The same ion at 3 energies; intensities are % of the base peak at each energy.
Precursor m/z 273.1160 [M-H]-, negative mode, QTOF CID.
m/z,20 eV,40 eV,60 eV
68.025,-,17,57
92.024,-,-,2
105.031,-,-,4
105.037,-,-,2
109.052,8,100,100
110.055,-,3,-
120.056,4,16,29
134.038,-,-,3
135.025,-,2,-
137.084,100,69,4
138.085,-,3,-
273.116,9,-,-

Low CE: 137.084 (C6H9N4-) most intense. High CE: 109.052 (C4H5N4-) most intense.
{"fragments": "137.084 C6H9N4-; 120.056 C6H6N3-; 109.052 C4H5N4-; 68.025 C2H2N3-", "formula": "C14H15FN4O", "smiles": "c1(CC(=O)NC2(c3nnc[nH]3)CCC2)ccc(F)cc1"}
